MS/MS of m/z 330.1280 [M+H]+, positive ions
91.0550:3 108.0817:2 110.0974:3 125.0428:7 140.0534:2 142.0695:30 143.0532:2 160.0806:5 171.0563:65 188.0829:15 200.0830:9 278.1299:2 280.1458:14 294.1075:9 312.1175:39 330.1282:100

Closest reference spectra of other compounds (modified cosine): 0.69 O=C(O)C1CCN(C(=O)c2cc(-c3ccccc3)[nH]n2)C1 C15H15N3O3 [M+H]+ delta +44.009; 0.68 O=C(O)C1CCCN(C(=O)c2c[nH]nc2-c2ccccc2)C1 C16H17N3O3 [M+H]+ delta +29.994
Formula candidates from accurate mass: C8H21FN7O2PS (+2.5 ppm), C17H19N3O2S (+2.8 ppm), C11H21F2N3O4S (-4.1 ppm), C12H17F2N7S (-8.2 ppm), C13H23Cl2F2N3 (-9.1 ppm); 53 CHNOPSFCl formulas within 10 ppm
Best-fit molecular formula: C17H19N3O2S
What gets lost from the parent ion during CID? H2O (water) to 312.1175
Resolved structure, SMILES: O=C(c1cc(-c2ccccc2)[nH]n1)N1CCC2CCC(C1)S2=O
Which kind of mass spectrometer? Bruker timsTOF Pro 2
Which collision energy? 20 eV
CCS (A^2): 180.1
